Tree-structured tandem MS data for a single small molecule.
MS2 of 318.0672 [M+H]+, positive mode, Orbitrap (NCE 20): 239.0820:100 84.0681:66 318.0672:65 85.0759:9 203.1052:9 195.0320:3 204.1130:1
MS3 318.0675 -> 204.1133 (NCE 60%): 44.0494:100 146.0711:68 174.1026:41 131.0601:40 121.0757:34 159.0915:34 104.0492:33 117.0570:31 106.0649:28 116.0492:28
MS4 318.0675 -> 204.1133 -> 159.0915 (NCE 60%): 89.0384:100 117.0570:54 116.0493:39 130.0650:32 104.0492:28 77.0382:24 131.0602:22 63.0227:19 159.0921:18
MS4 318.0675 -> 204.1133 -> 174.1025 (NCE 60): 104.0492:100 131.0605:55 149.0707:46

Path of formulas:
C12H17ClN3O3S+ -(CH3ClO2S)-> C11H14N3O+ -(CH3NO)-> C10H11N2+
C12H17ClN3O3S+ -(CH3ClO2S)-> C11H14N3O+ -(CH2O)-> C10H12N3+
- Molecular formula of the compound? C12H16ClN3O3S
- Structure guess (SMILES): Cc1c(OCC2=NCCN2)ccc(Cl)c1NS(C)(=O)=O
- Molecule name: Dabuzalgron
